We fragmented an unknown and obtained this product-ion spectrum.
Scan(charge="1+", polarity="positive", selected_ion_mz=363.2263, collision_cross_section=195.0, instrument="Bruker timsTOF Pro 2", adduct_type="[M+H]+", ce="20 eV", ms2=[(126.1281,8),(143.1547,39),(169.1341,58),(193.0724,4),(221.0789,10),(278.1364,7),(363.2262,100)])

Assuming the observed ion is [M+H]+, M is 363.2263 - 1.0073 = 362.2190 Da.
formula_candidates=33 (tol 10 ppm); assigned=C16H26N8O2; error=+3.2 ppm; rdbe=8
Interpreting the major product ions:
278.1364 C11H16N7O2+, loss of piperidine (C5H11N)
221.0789 C8H9N6O2+, loss of C8H18N2
169.1341 C9H17N2O+, loss of C7H10N6O
143.1547 C8H19N2+, loss of C8H8N6O2
126.1281 C8H16N+, loss of C8H11N7O2
Cleaved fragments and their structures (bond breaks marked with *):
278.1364 *CC(C)NC(=O)Nc1nnn(Cc2noc(C)n2)c1C
221.0789 *C(=O)Nc1nnn(Cc2noc(C)n2)c1C
169.1341 *C(=O)NC(C)CN1CCCCC1
143.1547 *NC(C)CN1CCCCC1
Identified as Cc1nc(Cn2nnc(NC(=O)NC(C)CN3CCCCC3)c2C)no1 (molecular formula C16H26N8O2).
